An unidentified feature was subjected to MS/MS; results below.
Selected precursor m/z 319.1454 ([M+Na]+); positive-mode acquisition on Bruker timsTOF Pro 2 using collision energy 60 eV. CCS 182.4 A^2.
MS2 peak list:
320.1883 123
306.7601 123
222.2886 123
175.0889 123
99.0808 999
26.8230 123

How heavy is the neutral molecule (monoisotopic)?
296.1558
Which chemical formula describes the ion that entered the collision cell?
C15H24N2NaO2S+
Determine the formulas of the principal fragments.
99.0808 C6H11O+
The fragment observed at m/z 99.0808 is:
C6H11O+
Identify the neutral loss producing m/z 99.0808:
C9H13N2NaOS
Write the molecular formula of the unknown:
C15H24N2O2S
Sum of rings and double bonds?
5
Functional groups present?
alcohol, urea, thiophene
Name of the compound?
1-(4-hydroxycyclohexyl)-3-[2-methyl-3-(thiophen-2-yl)propyl]urea
Structure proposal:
CC(CNC(=O)NC1CCC(O)CC1)Cc1cccs1
